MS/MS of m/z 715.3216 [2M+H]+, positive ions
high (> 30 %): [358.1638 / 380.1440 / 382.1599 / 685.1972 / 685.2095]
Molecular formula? C20H23NO5
Give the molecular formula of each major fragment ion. 358.1638 C20H24NO5+
MS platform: Bruker timsTOF Pro 2
Collision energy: 20 eV
CCS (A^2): 234.7
